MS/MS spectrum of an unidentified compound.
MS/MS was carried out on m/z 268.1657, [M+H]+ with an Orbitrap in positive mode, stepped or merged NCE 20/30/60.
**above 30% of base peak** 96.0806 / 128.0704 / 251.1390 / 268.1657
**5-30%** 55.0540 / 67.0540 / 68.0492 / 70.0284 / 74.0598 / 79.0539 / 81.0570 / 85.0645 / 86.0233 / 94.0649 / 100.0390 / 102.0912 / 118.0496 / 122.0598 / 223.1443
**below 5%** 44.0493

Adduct [M+H]+ -> M = 268.1657 - 1.0073 = 267.1584 Da
Candidates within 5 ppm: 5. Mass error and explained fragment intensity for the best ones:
C13H21N3O3 +0.5 ppm, 100%
C11H23F2N3S +1.3 ppm, 31%
C7H22N7O2P +4.4 ppm, 73%
Preferred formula C13H21N3O3 -- +0.5 ppm, RDBE 5, strongest fragment support.
Peak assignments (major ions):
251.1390 C13H19N2O3+, loss of ammonia (H3N)
128.0704 C6H10NO2+, loss of C7H12N2O
100.0390 C4H6NO2+, loss of C9H16N2O
96.0806 C6H10N+, loss of C7H12N2O3
70.0284 C3H4NO+, loss of C10H18N2O2
Annotated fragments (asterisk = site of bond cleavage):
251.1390 *C1CN(C(=O)C(=O)N2CCC(OC)C2)CC12CC2
128.0704 *C(=O)N1CCC(OC)C1
This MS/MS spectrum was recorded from COC1CCN(C(=O)C(=O)N2CC(N)C3(CC3)C2)C1, which has the formula C13H21N3O3.
